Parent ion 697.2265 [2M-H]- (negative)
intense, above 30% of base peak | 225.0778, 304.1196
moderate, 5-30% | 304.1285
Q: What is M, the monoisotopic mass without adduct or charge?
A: 349.1175
Q: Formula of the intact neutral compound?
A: C18H15N5O3
Q: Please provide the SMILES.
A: O=C(Nc1cccc(-c2nc(C3CC3)n[nH]2)c1)c1ccnc(C(=O)O)c1
Q: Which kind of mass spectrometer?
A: Bruker timsTOF Pro 2
Q: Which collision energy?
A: 60 eV
Q: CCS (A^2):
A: 269.0
